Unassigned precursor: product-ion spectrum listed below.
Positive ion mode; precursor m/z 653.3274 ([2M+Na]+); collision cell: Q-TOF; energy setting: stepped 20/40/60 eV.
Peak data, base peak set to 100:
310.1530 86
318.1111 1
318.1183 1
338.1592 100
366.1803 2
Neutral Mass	315.1695
Precursor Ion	C32H42N10NaO4+
Fragments	338.1592 C16H21N5NaO2+
Formula	C16H21N5O2
Rdbe	9
Groups	amide, benzene ring, morpholine
Smiles	Cc1ccc(-c2nnn(CC(=O)N3CC(C)OC(C)C3)n2)cc1
